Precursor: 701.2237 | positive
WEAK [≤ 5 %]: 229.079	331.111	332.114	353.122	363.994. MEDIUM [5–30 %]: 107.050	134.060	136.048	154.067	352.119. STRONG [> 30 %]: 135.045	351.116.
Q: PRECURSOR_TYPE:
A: [2M+H]+
Q: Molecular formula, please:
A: C17H16F2N2O4
Q: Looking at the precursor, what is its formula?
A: C34H33F4N4O8+
Q: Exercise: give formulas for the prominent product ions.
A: 154.067 C8H9FNO+; 134.060 C8H8NO+; 107.050 C7H7O+
Q: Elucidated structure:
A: O=C(NCc1ccc2c(c1)OCO2)NCc1ccccc1OC(F)F
Q: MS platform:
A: Bruker timsTOF Pro 2
Q: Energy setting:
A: stepped 20/40/60 eV
Q: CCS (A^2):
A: 248.0
